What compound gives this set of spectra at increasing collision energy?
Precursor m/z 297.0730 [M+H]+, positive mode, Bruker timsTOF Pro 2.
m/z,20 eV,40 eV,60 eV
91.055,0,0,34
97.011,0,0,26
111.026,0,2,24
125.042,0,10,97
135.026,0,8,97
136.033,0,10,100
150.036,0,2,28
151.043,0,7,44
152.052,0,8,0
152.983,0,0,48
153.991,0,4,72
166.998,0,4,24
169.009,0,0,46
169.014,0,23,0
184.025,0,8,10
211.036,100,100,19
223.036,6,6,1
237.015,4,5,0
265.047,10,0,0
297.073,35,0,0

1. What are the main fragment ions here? 265.047 C12H13N2OS2+, 211.036 C9H11N2S2+, 97.011 C5H5S+
2. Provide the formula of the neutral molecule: C13H16N2O2S2
3. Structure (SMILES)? COCCC(=O)Nc1nc(-c2ccc(C)s2)c(C)s1
4. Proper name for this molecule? 3-methoxy-N-[5-methyl-4-(5-methylthiophen-2-yl)-1,3-thiazol-2-yl]propanamide
